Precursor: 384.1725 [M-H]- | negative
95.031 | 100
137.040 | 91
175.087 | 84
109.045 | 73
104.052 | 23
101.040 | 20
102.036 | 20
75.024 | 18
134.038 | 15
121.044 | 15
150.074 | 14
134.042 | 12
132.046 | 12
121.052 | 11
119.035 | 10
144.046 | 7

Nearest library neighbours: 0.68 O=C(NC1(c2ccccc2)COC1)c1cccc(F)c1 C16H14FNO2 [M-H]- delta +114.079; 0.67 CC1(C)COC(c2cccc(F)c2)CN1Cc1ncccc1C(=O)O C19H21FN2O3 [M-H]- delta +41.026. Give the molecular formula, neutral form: C21H24FN3O3. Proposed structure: CNC(=O)C(NC(=O)CN1CCOC(c2cccc(F)c2)C1)c1ccccc1. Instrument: Bruker timsTOF Pro 2. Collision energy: 60 eV. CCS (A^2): 196.6.
